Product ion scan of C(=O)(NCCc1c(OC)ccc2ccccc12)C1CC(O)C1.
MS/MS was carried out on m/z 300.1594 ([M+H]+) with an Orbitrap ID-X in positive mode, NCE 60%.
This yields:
43.0179	0.16 [C2H3O+]
53.0386	0.09 [C4H5+]
71.0491	0.07 [C4H7O+]
115.0542	0.10 [C9H7+]
128.0620	0.05 [C10H8+]
129.0698	0.15 [C10H9+]
142.0776	0.05 [C11H10+]
152.0619	0.07 [C12H8+]
153.0698	0.74 [C12H9+]
154.0776	0.44 [C12H10+]
155.0854	0.68 [C12H11+]
156.0568	0.07 [C11H8O+]
157.0647	0.05 [C11H9O+]
169.0647	0.21 [C12H9O+]
170.0726	1.00 [C12H10O+]
185.0960	0.45 [C13H13O+]
